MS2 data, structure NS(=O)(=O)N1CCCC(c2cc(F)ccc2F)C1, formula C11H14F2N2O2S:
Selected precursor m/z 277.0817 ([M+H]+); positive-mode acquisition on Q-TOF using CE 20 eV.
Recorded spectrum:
109.0072, 100; 277.0816, 63 = C11H15F2N2O2S+; 181.0826, 54 = C11H11F2+; 196.0942, 47 = C11H12F2N+; 127.0361, 43 = C7H5F2+; 167.0670, 10 = C10H9F2+; 153.0518, 9 = C9H7F2+; 111.0023, 6; 149.0393, 5; 198.1071, 4 = C11H14F2N+;
67.0544, 2 = C5H7+
